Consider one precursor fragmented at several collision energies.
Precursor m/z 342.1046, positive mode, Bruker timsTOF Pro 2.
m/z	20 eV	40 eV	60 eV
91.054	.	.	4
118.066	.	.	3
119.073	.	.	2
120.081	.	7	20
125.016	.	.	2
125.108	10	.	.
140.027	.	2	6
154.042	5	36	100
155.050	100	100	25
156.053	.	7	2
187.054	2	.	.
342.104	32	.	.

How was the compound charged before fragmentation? [M+H]+
From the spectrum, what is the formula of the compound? C15H20ClN3O2S
Predicted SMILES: Cc1ccc(N(C)S(=O)(=O)c2cn(CC(C)C)cn2)cc1Cl
